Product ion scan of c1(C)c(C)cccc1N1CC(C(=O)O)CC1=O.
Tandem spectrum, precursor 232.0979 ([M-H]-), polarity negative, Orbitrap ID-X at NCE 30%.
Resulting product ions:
"Peak m/z","int [%]","Annotation"
"232.0970","13","C13H14NO3-"
"202.0868","11","C12H12NO2-"
"188.1075","93","C12H14NO-"
"146.0607","9","C9H8NO-"
"120.0815","15","C8H10N-"
"99.0083","100","C4H3O3-"
"67.0184","19","C4H3O-"
